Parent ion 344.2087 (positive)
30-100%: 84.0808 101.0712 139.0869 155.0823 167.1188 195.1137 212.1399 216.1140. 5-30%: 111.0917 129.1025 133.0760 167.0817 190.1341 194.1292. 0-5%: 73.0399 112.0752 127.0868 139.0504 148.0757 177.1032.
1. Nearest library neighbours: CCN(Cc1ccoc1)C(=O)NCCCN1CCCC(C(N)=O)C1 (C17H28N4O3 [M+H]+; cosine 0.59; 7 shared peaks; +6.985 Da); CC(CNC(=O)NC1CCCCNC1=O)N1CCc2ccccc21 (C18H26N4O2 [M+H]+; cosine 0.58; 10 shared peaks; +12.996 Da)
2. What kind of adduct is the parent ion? [M+H]+
3. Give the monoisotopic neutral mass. 343.2008
4. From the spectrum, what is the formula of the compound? C18H25N5O2
5. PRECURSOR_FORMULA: C18H26N5O2+
6. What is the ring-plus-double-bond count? 9
7. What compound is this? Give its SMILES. Cc1nc2ccccc2n1CCCNC(=O)NC1CCCCNC1=O
8. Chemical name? 3-[3-(2-methyl-1H-1,3-benzodiazol-1-yl)propyl]-1-(2-oxoazepan-3-yl)urea
9. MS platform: Bruker timsTOF Pro 2
10. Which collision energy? 40 eV
11. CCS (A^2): 175.3
